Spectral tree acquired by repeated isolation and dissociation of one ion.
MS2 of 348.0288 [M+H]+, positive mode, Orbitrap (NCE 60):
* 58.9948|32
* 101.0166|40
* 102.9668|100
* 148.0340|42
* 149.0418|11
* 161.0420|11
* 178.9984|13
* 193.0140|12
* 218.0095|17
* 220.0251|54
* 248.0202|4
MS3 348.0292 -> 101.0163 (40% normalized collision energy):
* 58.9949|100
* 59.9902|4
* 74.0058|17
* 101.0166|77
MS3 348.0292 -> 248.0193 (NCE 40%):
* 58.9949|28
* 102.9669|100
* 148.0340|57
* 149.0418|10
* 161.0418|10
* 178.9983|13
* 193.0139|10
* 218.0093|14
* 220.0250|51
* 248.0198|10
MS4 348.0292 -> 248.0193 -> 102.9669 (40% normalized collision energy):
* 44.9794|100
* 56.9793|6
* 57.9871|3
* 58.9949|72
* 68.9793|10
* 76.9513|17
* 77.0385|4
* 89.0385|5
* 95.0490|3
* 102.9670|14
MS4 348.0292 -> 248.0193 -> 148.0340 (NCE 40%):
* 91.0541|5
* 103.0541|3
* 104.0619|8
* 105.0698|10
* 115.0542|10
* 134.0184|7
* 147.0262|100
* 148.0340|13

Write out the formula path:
C15H14N3OS3+ -(C12H9NOS2)-> C3H5N2S+
C15H14N3OS3+ -(C3H4N2S)-> C12H10NOS2+
- What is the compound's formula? C15H13N3OS3
- SMILES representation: Cc1ccc(-c2csc(SCC(=O)Nc3nccs3)n2)cc1
